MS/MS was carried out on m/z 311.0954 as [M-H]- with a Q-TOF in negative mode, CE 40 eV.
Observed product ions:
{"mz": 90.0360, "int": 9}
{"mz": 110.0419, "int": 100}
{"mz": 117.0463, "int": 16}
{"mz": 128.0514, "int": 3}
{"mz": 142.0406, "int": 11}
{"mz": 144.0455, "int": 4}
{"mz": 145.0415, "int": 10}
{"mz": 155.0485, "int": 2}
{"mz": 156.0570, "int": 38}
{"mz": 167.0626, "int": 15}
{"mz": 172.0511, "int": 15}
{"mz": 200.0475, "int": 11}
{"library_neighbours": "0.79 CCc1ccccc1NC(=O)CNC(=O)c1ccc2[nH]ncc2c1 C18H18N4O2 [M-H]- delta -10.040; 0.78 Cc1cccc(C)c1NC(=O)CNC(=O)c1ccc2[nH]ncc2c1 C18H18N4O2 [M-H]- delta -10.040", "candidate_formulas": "C16H13FN4O2 (+1.4 ppm), C16H16N4OS (-5.8 ppm), C8H18ClFN8S (-6.7 ppm), C17H22Cl2O (-6.7 ppm); 52 CHNOPSFCl formulas within 10 ppm", "formula": "C16H13FN4O2", "smiles": "O=C(CNC(=O)c1ccc2[nH]ncc2c1)Nc1cccc(F)c1"}
